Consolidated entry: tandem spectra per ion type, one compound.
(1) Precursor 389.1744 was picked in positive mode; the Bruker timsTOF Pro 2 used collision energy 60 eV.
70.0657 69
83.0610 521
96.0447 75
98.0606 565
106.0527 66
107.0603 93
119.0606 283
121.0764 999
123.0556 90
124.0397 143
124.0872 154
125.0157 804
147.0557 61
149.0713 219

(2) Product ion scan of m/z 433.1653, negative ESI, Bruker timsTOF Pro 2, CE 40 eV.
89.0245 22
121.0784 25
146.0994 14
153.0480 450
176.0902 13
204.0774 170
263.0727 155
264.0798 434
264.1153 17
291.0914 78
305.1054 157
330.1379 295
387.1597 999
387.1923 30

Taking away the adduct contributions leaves 388.1671 from 389.1744 as [M+H]+; 388.1671 from 433.1653 as [M+HCOO]-.
Q: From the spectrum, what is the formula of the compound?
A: C20H25ClN4O2
Q: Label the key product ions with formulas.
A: from the [M+H]+ precursor, 125.0157 C7H6Cl+; 121.0764 C7H9N2+; 119.0606 C7H7N2+; 98.0606 C5H8NO+; 83.0610 C4H7N2+
Q: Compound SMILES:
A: CN1C(=O)CC(C(=O)NCC(C)(C)c2cccc(Cl)c2)C1c1nccn1C
